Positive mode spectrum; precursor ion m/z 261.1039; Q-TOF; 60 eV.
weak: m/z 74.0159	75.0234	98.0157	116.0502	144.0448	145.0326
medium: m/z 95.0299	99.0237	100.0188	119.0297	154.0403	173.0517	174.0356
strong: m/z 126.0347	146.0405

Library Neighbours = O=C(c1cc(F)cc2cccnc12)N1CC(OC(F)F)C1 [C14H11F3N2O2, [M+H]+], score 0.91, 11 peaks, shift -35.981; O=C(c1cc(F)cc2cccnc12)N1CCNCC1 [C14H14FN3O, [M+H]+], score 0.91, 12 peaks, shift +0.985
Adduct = [M+H]+
Neutral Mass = 260.0961
Candidate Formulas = C6H15ClF2N6O (+0.9 ppm), C14H13FN2O2 (+2.0 ppm), C13H18ClFO2 (-5.0 ppm); 23 CHNOPSFCl formulas within 10 ppm
Formula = C14H13FN2O2
Precursor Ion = C14H14FN2O2+
Smiles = O=C(NC1CCOC1)c1cc(F)cc2cccnc12
